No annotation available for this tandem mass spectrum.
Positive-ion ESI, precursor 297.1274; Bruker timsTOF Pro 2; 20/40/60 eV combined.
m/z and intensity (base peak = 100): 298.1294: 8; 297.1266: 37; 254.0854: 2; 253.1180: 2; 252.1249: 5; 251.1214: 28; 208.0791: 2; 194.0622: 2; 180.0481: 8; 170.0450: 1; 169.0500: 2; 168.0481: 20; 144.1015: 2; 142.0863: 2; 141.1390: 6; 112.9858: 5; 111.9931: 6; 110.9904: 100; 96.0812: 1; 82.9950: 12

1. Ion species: [M+H]+
2. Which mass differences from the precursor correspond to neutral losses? CH2O2 (formic acid (or H2O + CO)) to 251.1214
3. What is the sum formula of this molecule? C14H20N2O3S
4. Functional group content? carboxylic acid, amide, tertiary amine, thiophene
5. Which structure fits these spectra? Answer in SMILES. C(C)C(C(=O)O)N1CCCN(C(=O)c2ccsc2)CC1
